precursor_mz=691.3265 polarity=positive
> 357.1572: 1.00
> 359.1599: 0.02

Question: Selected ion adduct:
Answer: [2M+Na]+
Question: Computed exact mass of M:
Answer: 334.1681
Question: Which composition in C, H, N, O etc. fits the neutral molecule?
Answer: C21H22N2O2
Question: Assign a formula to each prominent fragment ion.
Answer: 357.1572 C21H22N2NaO2+
Question: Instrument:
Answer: Bruker timsTOF Pro 2
Question: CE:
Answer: 60 eV
Question: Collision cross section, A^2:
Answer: 263.6
